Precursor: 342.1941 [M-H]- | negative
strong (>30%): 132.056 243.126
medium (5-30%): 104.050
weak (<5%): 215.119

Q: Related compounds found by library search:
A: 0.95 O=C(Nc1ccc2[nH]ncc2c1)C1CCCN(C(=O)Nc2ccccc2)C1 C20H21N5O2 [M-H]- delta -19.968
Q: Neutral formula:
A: C18H25N5O2
Q: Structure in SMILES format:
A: c1cc(NC(=O)C2CCCN(C(=O)NCC(C)C)C2)cc2n[nH]cc12
Q: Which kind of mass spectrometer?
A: Bruker timsTOF Pro 2
Q: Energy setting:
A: stepped 20/40/60 eV
Q: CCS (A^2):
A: 184.5
